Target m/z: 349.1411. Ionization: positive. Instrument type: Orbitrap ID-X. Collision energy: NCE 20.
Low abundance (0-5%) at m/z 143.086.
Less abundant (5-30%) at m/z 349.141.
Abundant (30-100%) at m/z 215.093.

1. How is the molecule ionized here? [M+H]+
2. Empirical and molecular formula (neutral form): C18H16N6O2
3. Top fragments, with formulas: 215.093 C11H11N4O+
4. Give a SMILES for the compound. O=C(NCCn1cc(-c2ccco2)cn1)c1cnn(-c2ccccc2)n1
